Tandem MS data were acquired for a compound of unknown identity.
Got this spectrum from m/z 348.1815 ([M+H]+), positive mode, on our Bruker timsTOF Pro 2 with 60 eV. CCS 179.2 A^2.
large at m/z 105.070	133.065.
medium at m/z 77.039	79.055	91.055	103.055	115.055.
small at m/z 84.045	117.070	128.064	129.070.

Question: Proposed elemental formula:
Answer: C19H25NO5
Question: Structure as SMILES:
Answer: O=C(O)CCN(C(=O)CC1OCCc2ccccc21)C1CCOCC1
